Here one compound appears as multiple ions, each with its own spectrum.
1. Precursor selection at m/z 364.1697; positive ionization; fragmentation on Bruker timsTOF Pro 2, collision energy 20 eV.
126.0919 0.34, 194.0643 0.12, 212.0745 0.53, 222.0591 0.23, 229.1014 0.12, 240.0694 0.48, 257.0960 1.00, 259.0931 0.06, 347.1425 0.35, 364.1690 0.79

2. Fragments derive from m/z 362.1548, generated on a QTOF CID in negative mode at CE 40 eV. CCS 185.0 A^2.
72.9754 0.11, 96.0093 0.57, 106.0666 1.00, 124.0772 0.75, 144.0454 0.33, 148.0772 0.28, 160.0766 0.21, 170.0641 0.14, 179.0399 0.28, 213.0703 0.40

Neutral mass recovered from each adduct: 363.1624 from 364.1697 as [M+H]+; 363.1621 from 362.1548 as [M-H]-.
Give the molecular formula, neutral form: C18H25N3O3S. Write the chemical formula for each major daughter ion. from the [M-H]- precursor, 213.0703 C9H13N2O2S-; 179.0399 C9H9NOS-; 148.0772 C9H10NO-; 124.0772 C7H10NO-; 106.0666 C7H8N-. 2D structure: N(C(=O)CSCC(=O)NC1CCCC(C(N)=O)C1)c1ccc(C)cc1.
